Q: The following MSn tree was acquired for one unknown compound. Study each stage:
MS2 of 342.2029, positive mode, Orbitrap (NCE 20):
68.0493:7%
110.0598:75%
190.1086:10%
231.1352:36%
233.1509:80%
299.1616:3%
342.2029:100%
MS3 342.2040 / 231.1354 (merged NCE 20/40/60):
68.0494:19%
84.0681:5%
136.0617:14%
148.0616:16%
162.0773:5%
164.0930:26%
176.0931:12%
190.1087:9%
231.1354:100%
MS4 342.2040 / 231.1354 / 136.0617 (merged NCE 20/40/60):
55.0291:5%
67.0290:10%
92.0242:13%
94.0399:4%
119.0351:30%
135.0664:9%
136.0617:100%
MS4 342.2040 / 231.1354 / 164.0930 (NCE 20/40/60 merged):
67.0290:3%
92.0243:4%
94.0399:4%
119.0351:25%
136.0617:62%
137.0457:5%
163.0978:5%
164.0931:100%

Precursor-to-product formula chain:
C17H24N7O+, minus C6H9NO gives C11H15N6+, minus C4H5N gives C7H10N5+
Ion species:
[M+H]+
Neutral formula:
C17H23N7O
Give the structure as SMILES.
c1(N2CCN(Cc3c(C)noc3C)CC2)ncnc2c1ncn2CC
